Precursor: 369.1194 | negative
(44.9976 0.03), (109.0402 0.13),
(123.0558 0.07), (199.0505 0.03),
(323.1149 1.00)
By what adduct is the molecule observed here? [M+HCOO]-
Possible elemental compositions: C12H17ClN8O (-0.6 ppm), C15H18F2N4S (-2.6 ppm), C17H16N4O3 (-3.2 ppm), C9H18ClFN8O2 (-4.1 ppm), C11H21ClF4N2O2 (-4.8 ppm); 26 CHNOPSFCl formulas within 5 ppm
Elemental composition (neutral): C17H16N4O3
What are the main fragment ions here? 323.1149 C17H15N4O3-, 199.0505 C11H7N2O2-, 123.0558 C6H7N2O-, 109.0402 C5H5N2O-
Which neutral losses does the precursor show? CH2O2 (formic acid from the adduct) to 323.1149
Degree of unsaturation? 12
Structure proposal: Cc1cc(=O)n(CC(=O)NCc2ccc(-c3ccoc3)nc2)cn1
Instrument: Orbitrap ID-X
Energy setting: NCE 20%
